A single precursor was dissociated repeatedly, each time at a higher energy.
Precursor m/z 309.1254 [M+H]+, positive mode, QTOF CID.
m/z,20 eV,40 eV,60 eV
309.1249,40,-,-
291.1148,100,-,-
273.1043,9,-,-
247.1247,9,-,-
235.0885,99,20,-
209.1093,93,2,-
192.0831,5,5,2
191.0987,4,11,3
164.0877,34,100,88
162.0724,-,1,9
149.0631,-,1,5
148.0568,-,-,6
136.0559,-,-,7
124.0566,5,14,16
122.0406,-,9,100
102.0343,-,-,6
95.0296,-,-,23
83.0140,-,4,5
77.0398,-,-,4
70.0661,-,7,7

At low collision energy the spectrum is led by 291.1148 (C15H16FN2O3+); at high energy, 122.0406 (C7H5FN+) takes over.
{"fragments": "291.1148 C15H16FN2O3+; 235.0885 C12H12FN2O2+; 209.1093 C11H14FN2O+; 191.0987 C11H12FN2+; 164.0877 C10H11FN+; 124.0566 C7H7FN+; 122.0406 C7H5FN+; 95.0296 C6H4F+", "formula": "C15H17FN2O4", "smiles": "c1ccc(F)c(N2CCCC(NC(=O)C(C)C(=O)O)C2=O)c1", "name": "2-{[1-(2-fluorophenyl)-2-oxopiperidin-3-yl]carbamoyl}-2-methylacetic acid"}
